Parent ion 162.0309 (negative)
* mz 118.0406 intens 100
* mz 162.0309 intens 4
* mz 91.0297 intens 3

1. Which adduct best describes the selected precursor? [M-H]-
2. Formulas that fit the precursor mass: C7H5N3O2 (0.0 ppm)
3. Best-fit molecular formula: C7H5N3O2
4. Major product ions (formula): 118.0406 C6H4N3-
5. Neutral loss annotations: CO2 (carbon dioxide) to 118.0406
6. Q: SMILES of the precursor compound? O=C(O)c1ccc2nncn2c1
7. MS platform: Orbitrap ID-X
8. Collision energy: NCE 20
